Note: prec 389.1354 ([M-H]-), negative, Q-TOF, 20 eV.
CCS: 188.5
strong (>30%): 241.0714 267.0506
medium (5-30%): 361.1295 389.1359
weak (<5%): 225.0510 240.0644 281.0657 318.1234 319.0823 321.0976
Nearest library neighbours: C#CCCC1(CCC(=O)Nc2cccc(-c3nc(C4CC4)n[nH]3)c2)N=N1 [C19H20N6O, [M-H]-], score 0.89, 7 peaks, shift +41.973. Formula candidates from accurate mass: C15H26F4N2OS2 (+1.0 ppm), C18H17F3N6O (+2.8 ppm), C12H27N2O10P (+6.0 ppm), C25H23FOS (-6.9 ppm), C16H26N2O7S (-8.7 ppm); 136 CHNOPSFCl formulas within 10 ppm. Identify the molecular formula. C18H17F3N6O. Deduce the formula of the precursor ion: C18H16F3N6O-. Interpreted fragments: 361.1295 C18H16F3N4O-, 267.0506 C11H6F3N4O-, 241.0714 C10H8F3N4-. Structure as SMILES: C#CCCC1(CCC(=O)Nc2cc(-c3n[nH]c(C)n3)cc(C(F)(F)F)c2)N=N1.
